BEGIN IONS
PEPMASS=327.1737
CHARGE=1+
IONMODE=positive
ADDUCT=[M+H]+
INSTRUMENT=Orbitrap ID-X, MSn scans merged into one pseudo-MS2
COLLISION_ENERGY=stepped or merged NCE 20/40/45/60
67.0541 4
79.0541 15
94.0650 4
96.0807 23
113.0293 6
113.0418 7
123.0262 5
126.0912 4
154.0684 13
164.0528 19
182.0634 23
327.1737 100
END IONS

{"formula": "C16H26N2O3S", "smiles": "COCC1(O)CCN(C(=O)c2sc(C)nc2CC(C)C)CC1"}
